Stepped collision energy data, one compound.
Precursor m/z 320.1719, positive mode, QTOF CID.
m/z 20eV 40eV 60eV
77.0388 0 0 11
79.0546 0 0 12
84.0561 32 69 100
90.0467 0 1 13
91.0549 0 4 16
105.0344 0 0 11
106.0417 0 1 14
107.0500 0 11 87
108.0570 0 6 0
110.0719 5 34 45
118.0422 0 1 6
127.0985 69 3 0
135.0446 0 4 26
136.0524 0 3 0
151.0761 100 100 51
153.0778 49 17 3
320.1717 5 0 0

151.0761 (C9H11O2+) is most intense at low collision energy but is overtaken by 84.0561 (C3H6N3+) at high collision energy.
{"adduct": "[M+H]+", "fragments": "153.0778 C6H9N4O+, 151.0761 C9H11O2+, 135.0446 C8H7O2+, 127.0985 C5H11N4+, 110.0719 C5H8N3+, 107.0500 C7H7O+, 106.0417 C5H4N3+, 105.0344 C7H5O+", "formula": "C15H21N5O3", "smiles": "COc1ccc(CNC(=O)NC(C)c2nncn2C)cc1OC", "name": "1-[(3,4-dimethoxyphenyl)methyl]-3-[1-(4-methyl-4H-1,2,4-triazol-3-yl)ethyl]urea"}
